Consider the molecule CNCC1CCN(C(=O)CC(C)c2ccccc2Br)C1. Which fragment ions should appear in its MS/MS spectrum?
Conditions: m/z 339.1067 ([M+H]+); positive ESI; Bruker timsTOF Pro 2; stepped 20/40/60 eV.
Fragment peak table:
> mz: 339.108, int: 100, label: C16H24BrN2O+
> mz: 182.981, int: 40, label: C8H8Br+
> mz: 168.965, int: 12, label: C7H6Br+
> mz: 115.124, int: 34, label: C6H15N2+
> mz: 104.063, int: 23, label: C8H8+
> mz: 103.055, int: 7, label: C8H7+
> mz: 84.082, int: 17, label: C5H10N+
CCS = 162.9
